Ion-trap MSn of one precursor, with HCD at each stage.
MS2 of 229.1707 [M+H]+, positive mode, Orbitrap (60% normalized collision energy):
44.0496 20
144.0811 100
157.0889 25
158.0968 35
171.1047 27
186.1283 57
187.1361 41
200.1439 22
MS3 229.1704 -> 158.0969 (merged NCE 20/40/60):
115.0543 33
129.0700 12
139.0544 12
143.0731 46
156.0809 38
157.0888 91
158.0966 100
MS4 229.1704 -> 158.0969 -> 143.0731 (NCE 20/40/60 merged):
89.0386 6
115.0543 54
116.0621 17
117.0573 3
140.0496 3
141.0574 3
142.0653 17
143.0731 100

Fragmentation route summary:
C15H21N2+ -(C4H9N)-> C11H12N+ -(CH3)-> C10H9N+
Elemental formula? C15H20N2
Classification: Organoheterocyclic compounds > Benzodiazepines > 1,4-benzodiazepines
Which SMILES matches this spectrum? c1cc2c3c(c1)C1CCCC1CN3CCNC2
Compound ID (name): Vabicaserin
